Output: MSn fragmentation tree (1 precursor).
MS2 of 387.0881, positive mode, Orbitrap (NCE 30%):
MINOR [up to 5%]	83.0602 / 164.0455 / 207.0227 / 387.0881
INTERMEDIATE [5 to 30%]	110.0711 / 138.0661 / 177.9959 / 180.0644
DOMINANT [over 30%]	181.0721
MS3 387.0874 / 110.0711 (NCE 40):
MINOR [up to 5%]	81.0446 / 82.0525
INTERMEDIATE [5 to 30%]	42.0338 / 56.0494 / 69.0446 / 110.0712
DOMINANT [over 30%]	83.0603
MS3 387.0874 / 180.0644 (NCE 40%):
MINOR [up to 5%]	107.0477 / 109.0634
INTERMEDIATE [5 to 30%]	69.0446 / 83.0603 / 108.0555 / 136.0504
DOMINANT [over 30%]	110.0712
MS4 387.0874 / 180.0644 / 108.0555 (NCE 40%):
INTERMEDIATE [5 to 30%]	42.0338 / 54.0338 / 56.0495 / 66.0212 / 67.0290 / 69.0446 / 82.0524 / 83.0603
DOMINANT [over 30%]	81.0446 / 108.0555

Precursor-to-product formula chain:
C16H15N6O4S+, minus C11H7N3O4S gives C5H8N3+
C16H15N6O4S+, minus C9H7N2O2S gives C7H8N4O2+, minus C2H2NO2 gives C5H6N3+
ADDUCT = [M+H]+
FORMULA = C16H14N6O4S
SMILES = Cn1ccnc1C1(CNC(=O)c2cc3cc[nH]c(=O)c3s2)NC(=O)NC1=O
